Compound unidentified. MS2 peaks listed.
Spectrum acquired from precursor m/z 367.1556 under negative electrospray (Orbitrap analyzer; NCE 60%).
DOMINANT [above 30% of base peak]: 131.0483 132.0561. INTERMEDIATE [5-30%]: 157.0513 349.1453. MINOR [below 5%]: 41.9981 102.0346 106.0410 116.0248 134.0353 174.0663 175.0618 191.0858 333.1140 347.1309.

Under [M-H]-, neutral M equals 367.1556 + 1.0073 = 368.1629 Da.
Got 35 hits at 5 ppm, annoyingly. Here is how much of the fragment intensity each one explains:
C13H18F2N10O -1.2 ppm, 92%
C23H20N4O -2.3 ppm, 92%
C16H25N4O4P +4.2 ppm, 92%
Candidate C23H20N4O preferred (-2.3 ppm, RDBE 16); candidates such as C13H18F2N10O achieve the same coverage only with more heteroatom kinds.
My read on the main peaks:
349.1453 C23H17N4-, loss of water (H2O)
157.0513 C8H5N4-, loss of C15H14O
132.0561 C7H6N3-, loss of C16H13NO
131.0483 C7H5N3-, loss of C16H14NO
116.0248 C6H2N3-, loss of C17H17NO
41.9981 CNO-, loss of C22H19N3; cyanate
Formula C23H20N4O - structure Cc1nc2nccc(C(=O)N3CCc4ccccc4C3c3ccccc3)c2[nH]1.
Stereochemistry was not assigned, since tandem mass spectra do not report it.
